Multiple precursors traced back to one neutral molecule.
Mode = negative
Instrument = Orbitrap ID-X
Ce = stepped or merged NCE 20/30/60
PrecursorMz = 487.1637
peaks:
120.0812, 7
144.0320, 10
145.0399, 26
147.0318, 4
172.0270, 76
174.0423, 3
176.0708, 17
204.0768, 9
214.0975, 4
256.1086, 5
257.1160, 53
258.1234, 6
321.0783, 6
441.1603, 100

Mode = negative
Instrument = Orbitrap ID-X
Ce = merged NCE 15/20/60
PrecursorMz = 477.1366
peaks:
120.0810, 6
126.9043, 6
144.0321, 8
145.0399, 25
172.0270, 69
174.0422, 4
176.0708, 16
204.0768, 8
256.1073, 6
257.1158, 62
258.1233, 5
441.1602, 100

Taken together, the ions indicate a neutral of 442.1655 from 487.1637 as [M+HCOO]-; 442.1672 from 477.1366 as [M+Cl]-.
Based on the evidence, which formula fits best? C22H26N4O4S. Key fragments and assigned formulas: from the [M+HCOO]- precursor, 258.1234 C14H16N3O2-, 256.1086 C14H14N3O2-, 214.0975 C12H12N3O-, 204.0768 C10H10N3O2-, 120.0812 C8H10N-. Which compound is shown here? N,2-DIMETHYL-N-(4-METHYLPHENYL)-5-[4-(PIPERIDINE-1-CARBONYL)-1H-PYRAZOL-5-YL]FURAN-3-SULFONAMIDE. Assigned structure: c1(C)oc(-c2[nH]ncc2C(=O)N2CCCCC2)cc1S(=O)(=O)N(C)c1ccc(C)cc1.
